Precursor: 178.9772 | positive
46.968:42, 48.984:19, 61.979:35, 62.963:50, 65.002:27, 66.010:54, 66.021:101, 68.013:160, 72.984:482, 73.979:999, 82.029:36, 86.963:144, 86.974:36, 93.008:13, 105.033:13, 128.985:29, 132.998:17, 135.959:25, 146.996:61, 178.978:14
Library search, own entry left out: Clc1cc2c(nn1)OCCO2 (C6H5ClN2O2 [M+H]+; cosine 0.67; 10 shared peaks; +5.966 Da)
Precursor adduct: [M+H]+
Monoisotopic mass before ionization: 177.9701
Formula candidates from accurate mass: C4H4ClN2O2P (+0.2 ppm), C6HF3OS (-0.5 ppm), C5H4Cl2N2O (-0.8 ppm)
MolecularFormula: C5H4Cl2N2O
Groups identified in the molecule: methoxy, aryl chloride
Which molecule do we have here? 3,6-dichloro-4-methoxypyridazine
Molecular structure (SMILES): COc1cc(Cl)nnc1Cl
Which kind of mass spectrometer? Orbitrap ID-X
Energy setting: NCE 60%
